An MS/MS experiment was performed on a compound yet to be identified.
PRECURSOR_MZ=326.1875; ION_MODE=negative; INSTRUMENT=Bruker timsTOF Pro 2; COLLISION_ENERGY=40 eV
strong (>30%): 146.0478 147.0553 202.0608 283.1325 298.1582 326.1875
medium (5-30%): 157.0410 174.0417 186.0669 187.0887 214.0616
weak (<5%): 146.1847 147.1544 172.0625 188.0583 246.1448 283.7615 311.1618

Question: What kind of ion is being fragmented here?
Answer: [M-H]-
Question: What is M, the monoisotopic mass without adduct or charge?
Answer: 327.1947
Question: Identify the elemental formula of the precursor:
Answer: C19H24N3O2-
Question: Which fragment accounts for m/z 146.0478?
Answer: C8H6N2O-
Question: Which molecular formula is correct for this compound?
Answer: C19H25N3O2
Question: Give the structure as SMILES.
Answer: C1CCCC(CN(C(=O)c2ccc3[nH]c(=O)n(C)c3c2)C2CC2)C1
Question: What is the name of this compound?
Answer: N-(cyclohexylmethyl)-N-cyclopropyl-3-methyl-2-oxo-2,3-dihydro-1H-1,3-benzodiazole-5-carboxamide
